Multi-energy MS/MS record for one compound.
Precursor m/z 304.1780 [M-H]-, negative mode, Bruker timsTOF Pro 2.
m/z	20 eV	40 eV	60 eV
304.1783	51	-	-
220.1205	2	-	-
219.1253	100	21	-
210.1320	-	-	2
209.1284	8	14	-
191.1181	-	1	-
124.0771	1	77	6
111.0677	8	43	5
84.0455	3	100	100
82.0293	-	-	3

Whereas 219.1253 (C11H15N4O-) is the most intense fragment under gentle conditions, 84.0455 (C4H6NO-) prevails under harsh ones.
Question: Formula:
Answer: C15H23N5O2
Question: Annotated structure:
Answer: Cc1n[nH]c(CNC(=O)C2CCCCC2N2CCCC2=O)n1
